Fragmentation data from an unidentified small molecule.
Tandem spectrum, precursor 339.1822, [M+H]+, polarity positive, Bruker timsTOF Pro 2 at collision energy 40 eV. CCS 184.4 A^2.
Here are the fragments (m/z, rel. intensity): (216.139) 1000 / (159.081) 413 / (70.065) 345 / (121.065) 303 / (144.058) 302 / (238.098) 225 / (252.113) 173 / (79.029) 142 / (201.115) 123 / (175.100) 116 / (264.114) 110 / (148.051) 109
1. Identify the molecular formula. C19H22N4O2
2. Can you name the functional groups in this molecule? amide; methoxy; tertiary amine; benzene ring; pyrrolidine
3. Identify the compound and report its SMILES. COc1cccc(C2C(NC(=O)c3cnccn3)CCN2C2CC2)c1
4. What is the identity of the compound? N-[1-cyclopropyl-2-(3-methoxyphenyl)pyrrolidin-3-yl]pyrazine-2-carboxamide
